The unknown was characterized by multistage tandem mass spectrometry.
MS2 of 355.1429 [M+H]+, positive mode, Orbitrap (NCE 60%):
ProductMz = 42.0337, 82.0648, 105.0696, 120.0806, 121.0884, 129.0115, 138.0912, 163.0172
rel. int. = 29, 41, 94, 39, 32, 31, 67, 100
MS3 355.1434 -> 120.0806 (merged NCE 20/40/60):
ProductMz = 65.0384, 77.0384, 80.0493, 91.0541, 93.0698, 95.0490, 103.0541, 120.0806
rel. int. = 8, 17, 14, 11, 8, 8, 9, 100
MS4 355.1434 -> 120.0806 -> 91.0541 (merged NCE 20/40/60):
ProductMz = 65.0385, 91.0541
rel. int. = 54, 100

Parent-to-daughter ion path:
C15H23N4O4S+ -(C7H13N3O4S)-> C8H10N+ -(CH3N)-> C7H7+
Formula:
C15H22N4O4S
In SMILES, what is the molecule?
CN1CC2(CC3CCC(C2)N3S(=O)(=O)c2cn(C)cn2)OCC1=O
